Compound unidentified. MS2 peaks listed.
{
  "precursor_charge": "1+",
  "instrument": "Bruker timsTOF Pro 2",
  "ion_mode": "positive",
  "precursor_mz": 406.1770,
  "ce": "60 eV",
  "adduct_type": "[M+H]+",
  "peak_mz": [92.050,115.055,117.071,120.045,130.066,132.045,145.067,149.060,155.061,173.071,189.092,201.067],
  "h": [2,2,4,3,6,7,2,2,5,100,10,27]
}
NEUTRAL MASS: 405.1689
FORMULA: C23H23N3O4
SMILES: c1(CCC(=O)N2CCCC2c2ccc3c(c2)OCCO3)nc2ccccc2c(=O)[nH]1
